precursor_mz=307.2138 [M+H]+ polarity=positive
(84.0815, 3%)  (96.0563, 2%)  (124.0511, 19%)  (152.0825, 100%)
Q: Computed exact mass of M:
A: 306.2056
Q: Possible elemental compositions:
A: C15H31ClN2O2 (-2.9 ppm), C16H26N4O2 (+3.1 ppm), C11H27ClN8 (+5.9 ppm); 11 CHNOPSFCl formulas within 10 ppm
Q: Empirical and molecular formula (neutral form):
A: C16H26N4O2
Q: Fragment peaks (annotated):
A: 152.0825 C7H10N3O+; 124.0511 C5H6N3O+; 84.0815 C5H10N+
Q: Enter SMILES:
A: CCc1cc(NC(=O)N2CCC(OCC3CC3)CC2)n(C)n1
Q: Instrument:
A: Bruker timsTOF Pro 2
Q: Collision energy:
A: 40 eV
Q: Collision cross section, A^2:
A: 185.7
